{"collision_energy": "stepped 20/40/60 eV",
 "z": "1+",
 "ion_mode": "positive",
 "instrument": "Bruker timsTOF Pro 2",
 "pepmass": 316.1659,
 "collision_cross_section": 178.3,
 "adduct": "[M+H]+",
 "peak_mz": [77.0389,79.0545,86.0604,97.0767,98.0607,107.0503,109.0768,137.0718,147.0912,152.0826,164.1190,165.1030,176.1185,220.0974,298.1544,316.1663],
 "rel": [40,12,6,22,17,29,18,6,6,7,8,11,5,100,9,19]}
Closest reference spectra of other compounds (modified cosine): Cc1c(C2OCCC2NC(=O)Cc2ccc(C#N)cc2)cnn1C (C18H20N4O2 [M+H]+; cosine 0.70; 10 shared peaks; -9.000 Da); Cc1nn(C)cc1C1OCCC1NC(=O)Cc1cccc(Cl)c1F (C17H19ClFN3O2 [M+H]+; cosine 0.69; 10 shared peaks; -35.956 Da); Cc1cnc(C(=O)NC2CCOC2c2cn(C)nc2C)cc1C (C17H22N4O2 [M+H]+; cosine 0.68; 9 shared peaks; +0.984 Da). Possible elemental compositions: C17H21N3O3 (+1.1 ppm), C14H28ClF2NS (-4.1 ppm), C9H26ClN7OS (-6.9 ppm); 34 CHNOPSFCl formulas within 10 ppm. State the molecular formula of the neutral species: C17H21N3O3. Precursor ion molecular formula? C17H22N3O3+. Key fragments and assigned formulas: 220.0974 C12H14NO3+, 109.0768 C6H9N2+, 107.0503 C7H7O+, 97.0767 C5H9N2+, 77.0389 C6H5+. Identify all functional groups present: amide, benzene ring, pyrazole. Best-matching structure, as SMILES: Cc1c(C2OCCC2NC(=O)COc2ccccc2)cnn1C.
